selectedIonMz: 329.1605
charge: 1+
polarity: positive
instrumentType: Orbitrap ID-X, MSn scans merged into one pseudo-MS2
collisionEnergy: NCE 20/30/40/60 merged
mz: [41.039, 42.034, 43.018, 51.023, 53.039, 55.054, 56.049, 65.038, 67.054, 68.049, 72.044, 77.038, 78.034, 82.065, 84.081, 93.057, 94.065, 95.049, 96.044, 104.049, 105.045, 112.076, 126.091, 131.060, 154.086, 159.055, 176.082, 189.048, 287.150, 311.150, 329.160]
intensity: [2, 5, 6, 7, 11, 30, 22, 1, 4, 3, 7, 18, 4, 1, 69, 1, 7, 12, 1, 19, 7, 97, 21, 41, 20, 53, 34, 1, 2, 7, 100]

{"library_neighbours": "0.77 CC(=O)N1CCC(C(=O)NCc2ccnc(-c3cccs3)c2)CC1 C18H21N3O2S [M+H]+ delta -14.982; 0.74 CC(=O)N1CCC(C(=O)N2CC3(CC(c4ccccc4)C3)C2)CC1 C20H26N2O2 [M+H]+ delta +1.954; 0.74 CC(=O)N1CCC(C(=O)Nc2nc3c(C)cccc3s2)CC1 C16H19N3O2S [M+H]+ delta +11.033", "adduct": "[M+H]+", "formula": "C17H20N4O3", "precursor_ion": "C17H21N4O3+", "diagnostic_ions": "84.081 = tetrahydropyridinium (piperidine type)", "smiles": "CC(=O)N1CCC(C(=O)NCc2nccnc2-c2ccco2)CC1"}
